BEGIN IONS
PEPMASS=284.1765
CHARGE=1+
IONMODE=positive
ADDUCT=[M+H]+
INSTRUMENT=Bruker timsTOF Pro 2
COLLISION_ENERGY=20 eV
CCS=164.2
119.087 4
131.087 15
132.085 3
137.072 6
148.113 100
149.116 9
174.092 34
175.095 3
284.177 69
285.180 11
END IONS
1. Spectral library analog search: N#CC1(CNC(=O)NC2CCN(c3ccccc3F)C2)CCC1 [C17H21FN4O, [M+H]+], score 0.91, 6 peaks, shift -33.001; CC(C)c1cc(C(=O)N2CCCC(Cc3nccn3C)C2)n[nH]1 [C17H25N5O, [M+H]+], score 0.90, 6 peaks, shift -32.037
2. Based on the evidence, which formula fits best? C17H21N3O
3. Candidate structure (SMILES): N#CCC1(CNC(=O)N2CCc3ccccc3CC2)CC1
